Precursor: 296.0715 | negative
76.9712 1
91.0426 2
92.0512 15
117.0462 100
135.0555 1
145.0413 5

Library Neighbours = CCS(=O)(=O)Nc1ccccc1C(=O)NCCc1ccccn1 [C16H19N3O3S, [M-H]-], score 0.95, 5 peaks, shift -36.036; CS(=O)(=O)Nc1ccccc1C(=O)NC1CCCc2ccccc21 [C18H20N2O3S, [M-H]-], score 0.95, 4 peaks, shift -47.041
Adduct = [M-H]-
Candidate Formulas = C12H15N3O4S (+1.5 ppm), C7H16ClN7O2S (+4.4 ppm), C11H18F2NO2PS (+8.0 ppm); 46 CHNOPSFCl formulas within 10 ppm
Formula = C12H15N3O4S
Precursor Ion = C12H14N3O4S-
Smiles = c1(NS(C)(=O)=O)ccccc1C(=O)NC1CNC(=O)C1
Name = 2-methanesulfonamido-N-(5-oxopyrrolidin-3-yl)benzamide
Instrument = Bruker timsTOF Pro 2
Collision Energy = 60 eV
Ccs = 165.5
